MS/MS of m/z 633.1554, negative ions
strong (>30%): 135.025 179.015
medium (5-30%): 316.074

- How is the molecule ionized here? [2M-H]-
- Proposed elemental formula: C15H12FN3O4
- Interpreted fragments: 316.074 C15H11FN3O4-; 179.015 C9H4FO3-; 135.025 C8H4FO-
- What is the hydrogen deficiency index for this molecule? 11
- Functional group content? ester; amide; benzene ring; furan; pyrazole; aryl fluoride
- Proposed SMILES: O=C(NCCOC(=O)c1cc2cc(F)ccc2o1)c1ccn[nH]1
- Instrument: Bruker timsTOF Pro 2
- CE: 20/40/60 eV combined
- Collision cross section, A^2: 219.2
